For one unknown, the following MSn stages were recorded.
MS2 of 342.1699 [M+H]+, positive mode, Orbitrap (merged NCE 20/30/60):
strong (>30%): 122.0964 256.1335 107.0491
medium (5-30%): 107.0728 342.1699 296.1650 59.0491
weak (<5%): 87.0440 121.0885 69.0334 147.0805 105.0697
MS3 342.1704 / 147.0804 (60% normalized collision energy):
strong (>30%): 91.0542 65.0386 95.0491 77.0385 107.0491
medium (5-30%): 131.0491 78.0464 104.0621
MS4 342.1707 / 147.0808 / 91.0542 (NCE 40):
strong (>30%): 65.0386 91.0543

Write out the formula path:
C20H24NO4+, minus C10H13NO3 gives C10H11O+, minus C3H4O gives C7H7+
FORMULA: C20H23NO4
SMILES: Cc1cc(C)cc(NC(=O)Cc2ccc(OC(C)(C)C(=O)O)cc2)c1
NAME: Efaproxiral
